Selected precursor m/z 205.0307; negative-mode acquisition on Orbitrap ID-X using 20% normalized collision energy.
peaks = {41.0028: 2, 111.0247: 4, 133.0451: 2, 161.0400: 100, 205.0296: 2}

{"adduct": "[M-H]-", "formula": "C11H7FO3", "smiles": "O=C(O)c1cc(F)ccc1-c1ccoc1"}
